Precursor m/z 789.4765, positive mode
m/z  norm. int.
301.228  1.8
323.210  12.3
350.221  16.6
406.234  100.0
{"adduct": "[2M+Na]+", "neutral_mass": "383.2434", "formula": "C20H29N7O", "fragments": "406.234 C20H29N7NaO+", "smiles": "CC(C)(C(=O)NCC12CCCC1CN(c1ccc3nnnn3n1)C2)C1CCC1", "instrument": "Bruker timsTOF Pro 2", "collision_energy": "40 eV", "ccs": "269.7"}
